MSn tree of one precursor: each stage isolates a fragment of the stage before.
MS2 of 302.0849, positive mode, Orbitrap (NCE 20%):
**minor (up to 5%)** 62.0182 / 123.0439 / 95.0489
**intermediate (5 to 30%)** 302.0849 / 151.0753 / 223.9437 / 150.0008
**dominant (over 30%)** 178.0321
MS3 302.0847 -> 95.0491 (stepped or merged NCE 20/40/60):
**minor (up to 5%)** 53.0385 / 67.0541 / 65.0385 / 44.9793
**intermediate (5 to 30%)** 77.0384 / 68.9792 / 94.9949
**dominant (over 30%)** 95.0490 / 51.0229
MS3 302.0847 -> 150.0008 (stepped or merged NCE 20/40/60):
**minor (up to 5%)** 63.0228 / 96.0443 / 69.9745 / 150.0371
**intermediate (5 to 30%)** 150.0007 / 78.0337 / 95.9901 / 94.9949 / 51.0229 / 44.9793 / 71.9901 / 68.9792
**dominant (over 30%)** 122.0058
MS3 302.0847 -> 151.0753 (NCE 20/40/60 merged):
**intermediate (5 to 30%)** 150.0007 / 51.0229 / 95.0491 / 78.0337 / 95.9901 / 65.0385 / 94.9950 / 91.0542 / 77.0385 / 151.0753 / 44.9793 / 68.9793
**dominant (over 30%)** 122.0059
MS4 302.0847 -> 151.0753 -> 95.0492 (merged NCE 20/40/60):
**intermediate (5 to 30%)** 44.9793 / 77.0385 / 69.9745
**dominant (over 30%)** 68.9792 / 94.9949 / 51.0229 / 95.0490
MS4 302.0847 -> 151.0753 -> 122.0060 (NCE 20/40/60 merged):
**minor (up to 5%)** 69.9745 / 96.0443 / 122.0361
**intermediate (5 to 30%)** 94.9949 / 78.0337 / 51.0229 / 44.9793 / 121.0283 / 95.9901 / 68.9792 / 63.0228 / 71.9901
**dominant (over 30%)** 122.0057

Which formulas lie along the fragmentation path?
C16H16NO3S+ -(C10H9NO2S)-> C6H7O+
C16H16NO3S+ -(C9H12O2)-> C7H4NOS+
C16H16NO3S+ -(C7H5NOS)-> C9H11O2+ -(C3H4O)-> C6H7O+
{"adduct": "[M+H]+", "formula": "C16H15NO3S", "smiles": "COc1ccccc1OCCSc1nc2ccccc2o1"}
